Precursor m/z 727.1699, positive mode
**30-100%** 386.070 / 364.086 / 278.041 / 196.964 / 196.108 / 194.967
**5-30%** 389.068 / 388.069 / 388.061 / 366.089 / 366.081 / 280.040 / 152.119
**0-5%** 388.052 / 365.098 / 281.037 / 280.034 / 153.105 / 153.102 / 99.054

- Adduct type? [2M+H]+
- What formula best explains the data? C17H18ClN3O2S
- Assigned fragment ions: 196.108 C9H14N3O2+; 194.967 C9H4ClOS+; 152.119 C8H14N3+; 99.054 C4H7N2O+
- What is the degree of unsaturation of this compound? 10
- Structural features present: amide, urea, benzene ring, piperidine, thiophene, aryl chloride
- Tentative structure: O=C1NCCN1C1CCCN(C(=O)c2cc3c(Cl)cccc3s2)C1
- Which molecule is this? 1-[1-(4-chloro-1-benzothiophene-2-carbonyl)piperidin-3-yl]imidazolidin-2-one
- Instrument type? Bruker timsTOF Pro 2
- CE: 60 eV
- Collision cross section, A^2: 252.9
